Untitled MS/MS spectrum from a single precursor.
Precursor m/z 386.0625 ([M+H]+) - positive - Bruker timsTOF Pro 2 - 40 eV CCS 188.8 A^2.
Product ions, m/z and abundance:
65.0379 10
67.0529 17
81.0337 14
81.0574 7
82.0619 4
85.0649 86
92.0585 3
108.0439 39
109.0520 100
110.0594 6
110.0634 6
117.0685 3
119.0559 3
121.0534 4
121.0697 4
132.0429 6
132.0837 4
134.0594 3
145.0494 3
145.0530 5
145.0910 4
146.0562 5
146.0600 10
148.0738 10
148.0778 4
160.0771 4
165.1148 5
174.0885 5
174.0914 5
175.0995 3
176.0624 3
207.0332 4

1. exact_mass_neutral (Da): 385.0551
2. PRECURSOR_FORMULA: C17H18ClFNO4S+
3. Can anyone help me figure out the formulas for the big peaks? 109.0520 C6H7NO+; 108.0439 C6H6NO+; 85.0649 C5H9O+
4. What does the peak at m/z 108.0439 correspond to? C6H6NO+
5. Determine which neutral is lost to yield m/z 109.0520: C11H11ClFO3S
6. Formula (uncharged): C17H17ClFNO4S
7. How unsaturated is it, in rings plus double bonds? 9
8. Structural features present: aniline nitrogen; sulfonamide; benzene ring; aryl fluoride; aryl chloride
9. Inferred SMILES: C(Oc1cccc(NS(=O)(=O)c2ccc(Cl)cc2F)c1)C1CCCO1
